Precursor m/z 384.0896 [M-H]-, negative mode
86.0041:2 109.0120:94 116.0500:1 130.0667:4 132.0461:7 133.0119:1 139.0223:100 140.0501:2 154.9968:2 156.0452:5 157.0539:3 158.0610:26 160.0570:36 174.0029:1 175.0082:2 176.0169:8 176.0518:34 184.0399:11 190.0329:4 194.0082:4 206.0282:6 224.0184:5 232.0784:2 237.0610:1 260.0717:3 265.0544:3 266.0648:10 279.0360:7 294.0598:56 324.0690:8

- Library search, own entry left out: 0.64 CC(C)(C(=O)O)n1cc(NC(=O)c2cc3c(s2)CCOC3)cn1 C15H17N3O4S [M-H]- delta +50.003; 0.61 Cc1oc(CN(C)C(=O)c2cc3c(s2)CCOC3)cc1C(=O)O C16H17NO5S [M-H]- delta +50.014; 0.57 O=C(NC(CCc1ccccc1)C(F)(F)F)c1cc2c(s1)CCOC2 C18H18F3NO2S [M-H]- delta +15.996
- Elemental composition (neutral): C18H18F3NO3S
- Parent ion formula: C18H17F3NO3S-
- Key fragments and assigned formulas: 324.0690 C18H14NO3S-; 266.0648 C16H12NOS-; 176.0518 C10H7FNO-; 158.0610 C10H8NO-; 156.0452 C10H6NO-; 139.0223 C7H7OS-; 130.0667 C9H8N-; 109.0120 C6H5S-
- Single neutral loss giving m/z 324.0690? F3H3
- Structure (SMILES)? c1(OCC(F)(F)F)cc(C)ccc1CNC(=O)c1cc2c(s1)CCOC2
- Instrument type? Bruker timsTOF Pro 2
- CE: 40 eV
- Collision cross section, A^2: 191.4
